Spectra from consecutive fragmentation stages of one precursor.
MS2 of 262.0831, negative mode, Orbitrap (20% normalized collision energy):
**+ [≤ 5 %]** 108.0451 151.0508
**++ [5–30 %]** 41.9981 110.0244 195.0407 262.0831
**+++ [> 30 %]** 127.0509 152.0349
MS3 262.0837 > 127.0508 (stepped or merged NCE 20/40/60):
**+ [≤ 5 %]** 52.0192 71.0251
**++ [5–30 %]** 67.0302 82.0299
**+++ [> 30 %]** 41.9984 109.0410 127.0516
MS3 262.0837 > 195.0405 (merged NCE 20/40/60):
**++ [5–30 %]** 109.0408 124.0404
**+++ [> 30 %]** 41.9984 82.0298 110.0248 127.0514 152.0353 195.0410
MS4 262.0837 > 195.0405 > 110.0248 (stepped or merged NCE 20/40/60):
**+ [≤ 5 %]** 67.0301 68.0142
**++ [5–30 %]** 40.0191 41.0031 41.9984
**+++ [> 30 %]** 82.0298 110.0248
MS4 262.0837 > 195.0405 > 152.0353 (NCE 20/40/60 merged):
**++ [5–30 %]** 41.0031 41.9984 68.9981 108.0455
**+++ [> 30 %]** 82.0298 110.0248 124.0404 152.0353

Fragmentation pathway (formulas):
C12H12N3O4- -(C7H5NO2)-> C5H7N2O2-
PRECURSOR_TYPE:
[M-H]-
Which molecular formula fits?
C12H13N3O4
Write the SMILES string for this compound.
O=C1CCC(NC(=O)c2conc2C2CC2)C(=O)N1
